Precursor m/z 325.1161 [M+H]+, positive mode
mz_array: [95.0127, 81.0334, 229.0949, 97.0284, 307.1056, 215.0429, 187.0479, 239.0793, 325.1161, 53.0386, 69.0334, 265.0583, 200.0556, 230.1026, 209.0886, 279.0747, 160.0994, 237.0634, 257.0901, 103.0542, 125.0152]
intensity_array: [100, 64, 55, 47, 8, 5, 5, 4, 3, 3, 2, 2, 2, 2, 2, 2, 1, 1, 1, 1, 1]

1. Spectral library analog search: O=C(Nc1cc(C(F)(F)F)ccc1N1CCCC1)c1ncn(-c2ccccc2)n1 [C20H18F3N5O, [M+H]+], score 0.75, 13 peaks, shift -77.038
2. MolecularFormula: C16H15F3N2O2
3. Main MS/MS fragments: 307.1056 C16H14F3N2O+, 229.0949 C11H12F3N2+, 215.0429 C9H6F3N2O+, 97.0284 C5H5O2+, 95.0127 C5H3O2+
4. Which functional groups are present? amide; aniline nitrogen; benzene ring; pyrrolidine; furan; trifluoromethyl
5. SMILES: O=C(Nc1cc(C(F)(F)F)ccc1N1CCCC1)c1ccco1
6. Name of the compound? N-[2-(1-pyrrolidinyl)-5-(trifluoromethyl)phenyl]-2-furamide
7. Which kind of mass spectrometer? Orbitrap ID-X
8. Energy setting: NCE 45
